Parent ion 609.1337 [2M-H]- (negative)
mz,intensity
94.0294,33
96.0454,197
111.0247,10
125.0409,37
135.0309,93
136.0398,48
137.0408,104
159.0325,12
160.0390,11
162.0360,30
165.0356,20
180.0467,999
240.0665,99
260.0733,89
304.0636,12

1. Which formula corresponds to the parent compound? C15H12FNO5
2. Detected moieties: carboxylic acid; amide; benzene ring; furan; aryl fluoride
3. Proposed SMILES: O=C(O)c1ccc(CNC(=O)C2Cc3cccc(F)c3O2)o1
4. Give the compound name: 5-{[(7-fluoro-2,3-dihydro-1-benzofuran-2-yl)formamido]methyl}furan-2-carboxylic acid
5. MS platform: Bruker timsTOF Pro 2
6. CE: 60 eV
7. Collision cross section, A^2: 238.8
